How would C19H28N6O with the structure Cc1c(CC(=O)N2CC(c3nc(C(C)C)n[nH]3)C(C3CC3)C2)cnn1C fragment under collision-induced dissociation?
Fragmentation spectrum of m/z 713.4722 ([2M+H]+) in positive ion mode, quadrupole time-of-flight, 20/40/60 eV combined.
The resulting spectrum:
mass/charge,Intensity,ion
221.176,14,C12H21N4+
357.240,100,C19H29N6O+
Ion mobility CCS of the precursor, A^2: 268.7
